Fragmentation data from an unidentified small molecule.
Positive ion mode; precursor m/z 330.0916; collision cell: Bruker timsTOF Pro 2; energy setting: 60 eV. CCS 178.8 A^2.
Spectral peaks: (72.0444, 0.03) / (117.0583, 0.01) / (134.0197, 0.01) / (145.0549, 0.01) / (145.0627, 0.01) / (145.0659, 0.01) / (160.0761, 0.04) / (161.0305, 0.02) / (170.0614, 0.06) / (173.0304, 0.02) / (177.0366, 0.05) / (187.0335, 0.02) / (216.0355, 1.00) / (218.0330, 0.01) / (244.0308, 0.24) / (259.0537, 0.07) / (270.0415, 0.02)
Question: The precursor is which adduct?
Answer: [M+H]+
Question: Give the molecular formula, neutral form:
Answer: C16H15N3O3S
Question: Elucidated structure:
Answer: COc1ccc(-c2cc3ncn(CCC(N)=O)c(=O)c3s2)cc1
